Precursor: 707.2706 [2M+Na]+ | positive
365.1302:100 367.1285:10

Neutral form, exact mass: 342.1402. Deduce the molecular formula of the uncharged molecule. C19H22N2O2S. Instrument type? Bruker timsTOF Pro 2. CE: stepped 20/40/60 eV. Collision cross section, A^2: 251.6.
